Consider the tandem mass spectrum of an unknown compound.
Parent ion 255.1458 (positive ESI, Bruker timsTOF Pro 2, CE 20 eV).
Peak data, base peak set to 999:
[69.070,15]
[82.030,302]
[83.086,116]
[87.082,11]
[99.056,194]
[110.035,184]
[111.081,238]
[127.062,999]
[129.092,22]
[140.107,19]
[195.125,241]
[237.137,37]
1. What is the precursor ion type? [M+H]+
2. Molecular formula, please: C11H18N4O3
3. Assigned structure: CCC(CC)(CC(=O)O)NC(=O)c1cn(C)nn1
4. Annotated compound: 3-ethyl-3-[(1-methyl-1H-1,2,3-triazol-4-yl)formamido]pentanoic acid
